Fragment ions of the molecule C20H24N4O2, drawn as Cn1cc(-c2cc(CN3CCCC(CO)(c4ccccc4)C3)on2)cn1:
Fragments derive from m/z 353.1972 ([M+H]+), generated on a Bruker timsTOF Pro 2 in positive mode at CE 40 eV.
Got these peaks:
91.0548:12; 94.0654:4; 96.0811:4; 98.0970:18; 107.0498:5; 108.0565:9; 119.0611:4; 128.0626:4; 129.0700:10; 131.0864:3; 134.0722:16; 143.0864:10; 162.0672:47; 172.1129:8; 173.1204:4; 174.1281:4; 184.1121:3; 186.1288:51; 204.1396:100; 230.1189:4
